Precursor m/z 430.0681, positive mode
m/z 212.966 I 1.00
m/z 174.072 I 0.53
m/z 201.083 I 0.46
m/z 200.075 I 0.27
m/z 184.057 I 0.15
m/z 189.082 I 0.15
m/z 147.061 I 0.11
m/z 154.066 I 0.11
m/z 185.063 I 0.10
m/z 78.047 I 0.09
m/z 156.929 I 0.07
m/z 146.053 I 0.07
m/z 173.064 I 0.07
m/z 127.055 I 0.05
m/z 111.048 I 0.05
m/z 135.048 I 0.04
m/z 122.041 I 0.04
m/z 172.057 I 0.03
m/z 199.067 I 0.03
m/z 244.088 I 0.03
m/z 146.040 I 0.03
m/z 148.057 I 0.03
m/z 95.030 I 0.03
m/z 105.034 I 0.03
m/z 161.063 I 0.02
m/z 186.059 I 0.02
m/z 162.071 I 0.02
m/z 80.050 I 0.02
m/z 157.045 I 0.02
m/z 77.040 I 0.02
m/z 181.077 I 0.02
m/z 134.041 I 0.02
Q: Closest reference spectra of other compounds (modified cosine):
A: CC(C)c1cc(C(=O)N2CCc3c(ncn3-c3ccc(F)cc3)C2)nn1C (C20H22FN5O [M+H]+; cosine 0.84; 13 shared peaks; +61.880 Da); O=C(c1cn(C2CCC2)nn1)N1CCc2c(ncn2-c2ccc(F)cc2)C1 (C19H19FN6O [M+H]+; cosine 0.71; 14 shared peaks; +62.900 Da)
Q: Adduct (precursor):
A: [M+H]+
Q: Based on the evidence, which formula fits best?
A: C19H17BrFN5O
Q: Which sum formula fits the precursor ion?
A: C19H18BrFN5O+
Q: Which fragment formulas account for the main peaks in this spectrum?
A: 212.966 C7H6BrN2O+, 201.083 C12H10FN2+, 174.072 C11H9FN+
Q: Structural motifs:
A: amide, benzene ring, imidazole, pyrazole, aryl fluoride, aryl bromide
Q: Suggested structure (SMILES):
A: O=C(c1nn2c(c1Br)CCC2)N1CCc2c(ncn2-c2ccc(F)cc2)C1
Q: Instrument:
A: Bruker timsTOF Pro 2
Q: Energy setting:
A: 60 eV
Q: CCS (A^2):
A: 197.1
